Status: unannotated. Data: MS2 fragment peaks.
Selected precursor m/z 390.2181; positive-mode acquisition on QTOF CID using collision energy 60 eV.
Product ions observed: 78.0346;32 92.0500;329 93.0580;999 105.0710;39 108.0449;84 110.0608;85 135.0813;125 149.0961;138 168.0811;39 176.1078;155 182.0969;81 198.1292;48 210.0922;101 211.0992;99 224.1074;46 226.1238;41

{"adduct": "[M+H]+", "neutral_mass": "389.2103", "precursor_ion": "C24H28N3O2+", "fragments": "211.0992 C14H13NO+, 210.0922 C14H12NO+, 176.1078 C11H14NO+, 149.0961 C10H13O+, 135.0813 C9H11O+, 110.0608 C6H8NO+, 93.0580 C6H7N+, 92.0500 C6H6N+", "formula": "C24H27N3O2", "rdbe": "13", "groups": "secondary amine, benzene ring, pyridine", "smiles": "Cc1cc(CNC2CCOC2c2cccnc2)cc(C)c1OCc1ccccn1"}
